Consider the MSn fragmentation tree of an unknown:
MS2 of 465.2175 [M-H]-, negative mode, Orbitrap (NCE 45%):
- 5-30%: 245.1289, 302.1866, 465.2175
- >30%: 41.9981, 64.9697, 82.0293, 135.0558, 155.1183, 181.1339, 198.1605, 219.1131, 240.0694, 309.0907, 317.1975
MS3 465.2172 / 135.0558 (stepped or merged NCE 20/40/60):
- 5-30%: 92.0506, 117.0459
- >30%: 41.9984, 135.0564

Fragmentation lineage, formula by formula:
C22H33N4O5S-, minus C15H26N2O4S gives C7H7N2O-
Formula	C22H34N4O5S
Smiles	c1(S(=O)(=O)NCC2CCCO2)ccc(C(=O)N2CCN(CC(=O)NC(C)CC)CC2)cc1
